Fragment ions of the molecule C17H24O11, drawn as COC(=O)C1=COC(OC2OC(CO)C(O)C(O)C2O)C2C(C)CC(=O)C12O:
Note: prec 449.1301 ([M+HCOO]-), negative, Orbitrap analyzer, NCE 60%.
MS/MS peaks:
44.9978 100
59.0135 10
67.0186 19
68.9979 13
69.0342 4
71.0135 4
95.0499 40
101.0241 33
111.0085 10
121.0292 9
123.0449 4
127.0398 64
139.0034 46
139.0398 5
